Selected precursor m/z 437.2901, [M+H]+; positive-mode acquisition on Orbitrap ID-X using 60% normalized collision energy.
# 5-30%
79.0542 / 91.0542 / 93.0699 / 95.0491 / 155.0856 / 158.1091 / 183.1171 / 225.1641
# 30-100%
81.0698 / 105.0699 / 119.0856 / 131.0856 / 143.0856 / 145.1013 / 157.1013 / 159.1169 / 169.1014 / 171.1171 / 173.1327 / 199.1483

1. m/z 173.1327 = C13H17+
2. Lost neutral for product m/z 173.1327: C12H24O6
3. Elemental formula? C25H40O6
4. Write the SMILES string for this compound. CCC(C)(C)C(=O)OC1CC(C)C=C2C=CC(C)C(CCC(O)CC(O)CC(=O)O)C21
5. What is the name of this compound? Simvastatin acid
